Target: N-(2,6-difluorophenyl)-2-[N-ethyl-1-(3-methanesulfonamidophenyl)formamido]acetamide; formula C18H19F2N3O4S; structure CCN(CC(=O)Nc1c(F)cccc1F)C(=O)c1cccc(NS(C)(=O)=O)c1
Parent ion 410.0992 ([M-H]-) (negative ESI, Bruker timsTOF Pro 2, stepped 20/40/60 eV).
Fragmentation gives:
strong (>30%): 410.100 390.095
medium (5-30%): 312.115 311.108 310.100 281.060 263.070 169.020 136.020 128.032 78.987
weak (<5%): 262.063 235.052 200.082 174.079 63.964
CCS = 189.4
